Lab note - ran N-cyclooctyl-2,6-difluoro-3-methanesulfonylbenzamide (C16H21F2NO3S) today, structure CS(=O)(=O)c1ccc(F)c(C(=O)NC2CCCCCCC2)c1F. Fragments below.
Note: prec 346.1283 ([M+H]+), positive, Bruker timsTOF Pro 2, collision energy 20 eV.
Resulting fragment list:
69.070 : 7 = C5H9+ / 111.118 : 11 = C8H15+ / 236.019 : 100 = C8H8F2NO3S+ / 238.016 : 6 / 346.129 : 37 = C16H22F2NO3S+
Collision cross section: 182.1
